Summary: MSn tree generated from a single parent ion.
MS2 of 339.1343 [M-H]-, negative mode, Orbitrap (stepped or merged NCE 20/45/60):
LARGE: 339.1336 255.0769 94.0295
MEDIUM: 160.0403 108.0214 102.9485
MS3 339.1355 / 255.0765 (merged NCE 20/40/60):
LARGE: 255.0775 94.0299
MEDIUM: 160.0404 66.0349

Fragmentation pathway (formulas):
C19H19N2O4-, minus C5H8O gives C14H11N2O3-
Which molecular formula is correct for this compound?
C19H20N2O4
Canonical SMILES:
COc1ccc(OCC(=O)Nc2ccc(N3CCCC3=O)cc2)cc1
